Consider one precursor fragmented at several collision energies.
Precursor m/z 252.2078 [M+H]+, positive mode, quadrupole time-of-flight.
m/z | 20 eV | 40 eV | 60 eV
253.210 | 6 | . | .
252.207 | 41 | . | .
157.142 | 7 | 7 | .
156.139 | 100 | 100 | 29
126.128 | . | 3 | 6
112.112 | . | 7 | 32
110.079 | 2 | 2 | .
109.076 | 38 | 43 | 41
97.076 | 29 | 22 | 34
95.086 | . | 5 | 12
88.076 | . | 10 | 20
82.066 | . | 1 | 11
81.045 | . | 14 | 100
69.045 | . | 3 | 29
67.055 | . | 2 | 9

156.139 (C9H18NO+) is most intense at low collision energy but is overtaken by 81.045 (C4H5N2+) at high collision energy.
fragments: 156.139 C9H18NO+, 112.112 C7H14N+, 109.076 C6H9N2+, 97.076 C5H9N2+, 95.086 C7H11+, 88.076 C4H10NO+, 82.066 C5H8N+, 81.045 C4H5N2+
formula: C14H25N3O
smiles: CCn1ccnc1CN1CC(C)(C)CCC1CO
name: {1-[(1-ethyl-1H-imidazol-2-yl)methyl]-5,5-dimethylpiperidin-2-yl}methanol
